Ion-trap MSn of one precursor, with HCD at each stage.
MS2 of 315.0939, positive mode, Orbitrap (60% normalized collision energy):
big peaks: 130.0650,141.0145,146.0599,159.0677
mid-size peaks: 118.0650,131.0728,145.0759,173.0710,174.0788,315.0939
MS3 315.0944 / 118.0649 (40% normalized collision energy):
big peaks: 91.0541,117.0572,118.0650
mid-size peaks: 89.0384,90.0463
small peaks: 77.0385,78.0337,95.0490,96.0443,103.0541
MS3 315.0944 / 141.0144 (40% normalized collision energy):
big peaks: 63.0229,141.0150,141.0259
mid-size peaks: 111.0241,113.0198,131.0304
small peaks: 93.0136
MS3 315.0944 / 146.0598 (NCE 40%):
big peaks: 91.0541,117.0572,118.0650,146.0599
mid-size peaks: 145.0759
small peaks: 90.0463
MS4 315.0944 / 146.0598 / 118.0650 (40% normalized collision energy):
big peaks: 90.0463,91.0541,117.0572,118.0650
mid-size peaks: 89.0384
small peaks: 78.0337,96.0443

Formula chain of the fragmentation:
C17H13F2N2O2+, minus C9H5F2NO2 gives C8H8N+
C17H13F2N2O2+, minus C10H10N2O gives C7H3F2O+
C17H13F2N2O2+, minus C8H5F2NO gives C9H8NO+, minus CO gives C8H8N+
ADDUCT	[M+H]+
FORMULA	C17H12F2N2O2
SMILES	c1(F)cccc(F)c1C(=O)NCc1ccnc(-c2ccco2)c1
